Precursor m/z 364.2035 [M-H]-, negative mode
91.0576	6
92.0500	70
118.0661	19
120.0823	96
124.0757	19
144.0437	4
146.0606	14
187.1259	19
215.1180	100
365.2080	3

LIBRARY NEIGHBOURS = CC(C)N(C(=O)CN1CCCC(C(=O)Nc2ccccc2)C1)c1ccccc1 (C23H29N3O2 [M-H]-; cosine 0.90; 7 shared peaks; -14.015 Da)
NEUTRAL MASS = 365.2103
FORMULA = C22H27N3O2
FRAGMENTS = 215.1180 C13H15N2O-; 120.0823 C8H10N-; 92.0500 C6H6N-
SMILES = c1ccccc1NC(=O)C1CCCN(CC(=O)N(CC)c2ccccc2)C1
INSTRUMENT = Bruker timsTOF Pro 2
COLLISION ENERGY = 40 eV
CCS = 185.7
